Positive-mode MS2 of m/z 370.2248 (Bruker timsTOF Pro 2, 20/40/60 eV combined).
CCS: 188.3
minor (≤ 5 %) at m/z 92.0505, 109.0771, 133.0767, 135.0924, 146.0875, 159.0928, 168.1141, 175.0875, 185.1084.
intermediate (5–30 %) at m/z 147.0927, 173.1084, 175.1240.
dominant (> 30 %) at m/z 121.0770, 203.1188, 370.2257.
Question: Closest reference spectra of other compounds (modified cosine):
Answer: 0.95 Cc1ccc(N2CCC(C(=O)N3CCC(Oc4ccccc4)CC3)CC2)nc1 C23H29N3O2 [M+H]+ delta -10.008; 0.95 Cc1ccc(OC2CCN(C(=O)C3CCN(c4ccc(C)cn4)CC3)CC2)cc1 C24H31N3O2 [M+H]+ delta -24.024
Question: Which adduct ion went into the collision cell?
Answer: [M+H]+
Question: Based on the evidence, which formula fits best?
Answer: C20H27N5O2
Question: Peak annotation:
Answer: 203.1188 C12H15N2O+, 175.1240 C11H15N2+, 121.0770 C7H9N2+
Question: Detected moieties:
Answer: amide; pyridine; piperidine
Question: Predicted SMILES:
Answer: C1(C(=O)N2CCC(c3nc(C)no3)CC2)CCN(c2ccc(C)cn2)CC1
Question: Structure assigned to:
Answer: 5-methyl-2-{4-[4-(3-methyl-1,2,4-oxadiazol-5-yl)piperidine-1-carbonyl]piperidin-1-yl}pyridine
